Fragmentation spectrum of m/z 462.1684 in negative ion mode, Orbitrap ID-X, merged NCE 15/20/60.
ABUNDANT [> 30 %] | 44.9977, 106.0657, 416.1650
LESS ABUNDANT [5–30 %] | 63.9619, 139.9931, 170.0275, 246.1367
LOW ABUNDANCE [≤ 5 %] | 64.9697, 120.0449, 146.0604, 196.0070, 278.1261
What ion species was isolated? [M+HCOO]-. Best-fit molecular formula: C21H27N3O4S. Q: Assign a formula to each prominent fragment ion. 416.1650 C21H26N3O4S-, 170.0275 C7H8NO2S-, 106.0657 C7H8N-. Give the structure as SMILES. CC1CN(CCNC(=O)c2cccc(S(=O)(=O)N(C)c3ccccc3)c2)CCO1.
